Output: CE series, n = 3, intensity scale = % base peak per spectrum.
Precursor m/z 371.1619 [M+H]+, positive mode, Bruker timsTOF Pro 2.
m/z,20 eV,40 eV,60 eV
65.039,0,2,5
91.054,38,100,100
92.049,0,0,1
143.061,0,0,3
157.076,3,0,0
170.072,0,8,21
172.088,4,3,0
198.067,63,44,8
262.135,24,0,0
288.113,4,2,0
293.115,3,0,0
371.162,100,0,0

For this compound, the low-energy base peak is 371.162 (C21H19N6O+) and the high-energy base peak is 91.054 (C7H7+).
Formula: C21H18N6O
Smiles: O=C(Nc1cnn(Cc2ccccc2)c1)c1ccc(Nc2ncccn2)cc1
